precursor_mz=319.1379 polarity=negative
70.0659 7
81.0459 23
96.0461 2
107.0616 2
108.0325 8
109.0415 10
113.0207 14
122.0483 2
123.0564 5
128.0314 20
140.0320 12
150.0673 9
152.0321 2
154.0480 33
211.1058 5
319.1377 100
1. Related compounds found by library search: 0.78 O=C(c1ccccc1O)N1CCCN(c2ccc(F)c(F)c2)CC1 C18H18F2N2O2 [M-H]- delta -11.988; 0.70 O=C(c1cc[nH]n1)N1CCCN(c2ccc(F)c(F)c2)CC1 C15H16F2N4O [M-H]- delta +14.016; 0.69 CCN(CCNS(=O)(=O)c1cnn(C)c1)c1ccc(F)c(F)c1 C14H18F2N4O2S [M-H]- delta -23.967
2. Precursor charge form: [M-H]-
3. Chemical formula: C16H18F2N4O
4. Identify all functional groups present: amide, aniline nitrogen, benzene ring, pyrazole, aryl fluoride
5. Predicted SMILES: Cc1[nH]ncc1C(=O)N1CCCN(c2ccc(F)c(F)c2)CC1
6. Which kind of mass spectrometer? Bruker timsTOF Pro 2
7. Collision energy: 40 eV
8. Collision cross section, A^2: 176.5
